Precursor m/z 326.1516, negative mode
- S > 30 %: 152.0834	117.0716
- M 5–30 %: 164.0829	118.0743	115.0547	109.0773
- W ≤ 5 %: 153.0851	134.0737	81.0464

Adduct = [M-H]-
Candidate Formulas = C10H23ClFN7O2 (+0.9 ppm), C18H21N3O3 (+1.8 ppm), C16H23F2N3S (+2.4 ppm), C9H26N7O2PS (-5.4 ppm), C13H30ClN3S2 (+5.8 ppm); 36 CHNOPSFCl formulas within 10 ppm
Formula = C18H21N3O3
Fragments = 164.0829 C8H10N3O-; 152.0834 C7H10N3O-; 134.0737 C7H8N3-; 117.0716 C9H9-; 115.0547 C9H7-; 109.0773 C6H9N2-
Smiles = CCCc1cc(C(=O)N2CC(C(=O)O)C(c3ccccc3)C2)[nH]n1
Instrument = Bruker timsTOF Pro 2
Collision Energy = 40 eV
Ccs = 185.2
